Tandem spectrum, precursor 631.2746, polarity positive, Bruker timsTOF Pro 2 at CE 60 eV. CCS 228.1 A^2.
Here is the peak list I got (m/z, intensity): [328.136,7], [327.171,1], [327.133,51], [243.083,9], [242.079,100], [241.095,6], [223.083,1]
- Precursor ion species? [2M+Na]+
- Neutral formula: C16H20N2O4
- Predicted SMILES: CCC(NC(=O)Cc1ccc(N2CCCC2=O)cc1)C(=O)O
